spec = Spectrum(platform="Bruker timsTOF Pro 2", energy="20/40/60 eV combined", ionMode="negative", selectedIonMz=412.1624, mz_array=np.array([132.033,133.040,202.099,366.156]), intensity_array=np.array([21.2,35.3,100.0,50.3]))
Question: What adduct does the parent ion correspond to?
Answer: [M+HCOO]-
Question: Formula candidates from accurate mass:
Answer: C19H21N5O3 (-0.7 ppm), C13H27Cl2N7O (-3.3 ppm), C12H26FN7OS2 (+4.8 ppm); 58 CHNOPSFCl formulas within 10 ppm
Question: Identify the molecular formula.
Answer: C19H21N5O3
Question: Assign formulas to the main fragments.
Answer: 366.156 C19H20N5O3-, 202.099 C11H12N3O-, 133.040 C7H5N2O-
Question: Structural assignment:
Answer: COc1ccc(CNC(=O)N2CCN(c3nc4ccccc4o3)CC2)cn1
